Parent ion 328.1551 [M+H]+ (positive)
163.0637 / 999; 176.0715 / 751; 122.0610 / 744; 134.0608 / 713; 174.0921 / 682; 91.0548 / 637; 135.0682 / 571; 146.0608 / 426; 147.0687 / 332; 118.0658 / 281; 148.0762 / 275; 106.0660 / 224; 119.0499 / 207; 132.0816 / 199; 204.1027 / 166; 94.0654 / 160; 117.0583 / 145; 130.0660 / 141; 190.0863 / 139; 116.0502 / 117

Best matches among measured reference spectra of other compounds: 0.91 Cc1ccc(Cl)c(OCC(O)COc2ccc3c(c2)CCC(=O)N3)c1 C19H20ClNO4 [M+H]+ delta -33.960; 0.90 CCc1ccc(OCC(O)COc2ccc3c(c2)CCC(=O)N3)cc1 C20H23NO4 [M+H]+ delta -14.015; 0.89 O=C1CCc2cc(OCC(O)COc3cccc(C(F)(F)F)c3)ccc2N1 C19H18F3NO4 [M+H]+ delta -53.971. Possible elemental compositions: C19H21NO4 (+2.3 ppm), C11H25N3O6S (+4.3 ppm), C12H26NO7P (+9.6 ppm); 38 CHNOPSFCl formulas within 10 ppm. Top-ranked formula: C19H21NO4. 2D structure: Cc1ccccc1OCC(O)COc1ccc2c(c1)CCC(=O)N2. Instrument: Bruker timsTOF Pro 2. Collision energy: 60 eV. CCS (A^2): 183.4.
